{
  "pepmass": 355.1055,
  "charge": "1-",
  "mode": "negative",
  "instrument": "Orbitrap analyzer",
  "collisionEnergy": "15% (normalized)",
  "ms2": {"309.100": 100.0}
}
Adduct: [M+HCOO]-
Neutral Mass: 310.1075
Formula: C11H17F3N4OS
Smiles: CC1(C)CN(CCNc2nc(C(F)(F)F)ns2)CCO1
